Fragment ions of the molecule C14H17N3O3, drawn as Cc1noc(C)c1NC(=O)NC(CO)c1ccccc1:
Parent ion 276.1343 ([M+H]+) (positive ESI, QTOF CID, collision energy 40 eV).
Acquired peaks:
ABUNDANT, > 30 %:
103.055 [C8H7+]
LESS ABUNDANT, 5–30 %:
120.081 [C8H10N+] / 77.038 [C6H5+] / 121.065 [C8H9O+] / 72.045 [C3H6NO+] / 86.060 / 91.055 [C7H7+]
LOW ABUNDANCE, ≤ 5 %:
96.044 [C5H6NO+] / 79.054 [C6H7+] / 93.071 [C7H9+]
